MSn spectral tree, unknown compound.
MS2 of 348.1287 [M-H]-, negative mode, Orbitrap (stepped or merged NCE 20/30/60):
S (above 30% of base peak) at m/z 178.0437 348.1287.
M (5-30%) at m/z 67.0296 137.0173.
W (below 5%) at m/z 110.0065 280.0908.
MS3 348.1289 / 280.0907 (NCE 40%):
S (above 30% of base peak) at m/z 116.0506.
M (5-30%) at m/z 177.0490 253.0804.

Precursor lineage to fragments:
C19H18N5S-, minus C3H4N2 gives C16H14N3S-
FORMULA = C19H19N5S
SMILES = Cc1nc(NCc2ccccc2Cn2ccnc2)c2c(C)csc2n1
